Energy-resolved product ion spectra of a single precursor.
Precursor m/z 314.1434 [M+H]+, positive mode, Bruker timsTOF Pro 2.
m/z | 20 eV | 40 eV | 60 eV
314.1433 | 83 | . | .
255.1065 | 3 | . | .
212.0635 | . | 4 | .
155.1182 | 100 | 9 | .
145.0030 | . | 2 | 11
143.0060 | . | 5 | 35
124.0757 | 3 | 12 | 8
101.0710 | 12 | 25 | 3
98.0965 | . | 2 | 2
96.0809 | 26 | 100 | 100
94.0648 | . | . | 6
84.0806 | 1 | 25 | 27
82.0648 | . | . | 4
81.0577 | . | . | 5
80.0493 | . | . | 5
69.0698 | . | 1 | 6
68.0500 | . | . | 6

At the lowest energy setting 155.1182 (C8H15N2O+) is the base peak; at the highest, 96.0809 (C6H10N+) is.
Q: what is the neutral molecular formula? C15H21ClFN3O
Enter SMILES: C1CN(CC(=O)NC)CCC1NCc1c(F)cccc1Cl
What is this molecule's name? 2-(4-{[(2-chloro-6-fluorophenyl)methyl]amino}piperidin-1-yl)-N-methylacetamide
